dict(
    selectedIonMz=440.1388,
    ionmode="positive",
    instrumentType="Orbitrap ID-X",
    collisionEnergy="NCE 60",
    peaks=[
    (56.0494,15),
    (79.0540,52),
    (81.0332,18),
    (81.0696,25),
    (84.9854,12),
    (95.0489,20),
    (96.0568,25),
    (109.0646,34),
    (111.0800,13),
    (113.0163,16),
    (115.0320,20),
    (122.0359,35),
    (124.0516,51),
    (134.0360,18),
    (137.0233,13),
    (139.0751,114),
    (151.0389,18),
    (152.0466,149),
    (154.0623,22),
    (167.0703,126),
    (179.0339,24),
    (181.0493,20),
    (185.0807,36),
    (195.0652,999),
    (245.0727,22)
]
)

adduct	[M+H]+
formula	C21H21N5O4S
smiles	CCc1nnc2sc(-c3ccc(NC(=O)c4cc(OC)c(OC)c(OC)c4)cc3)nn12
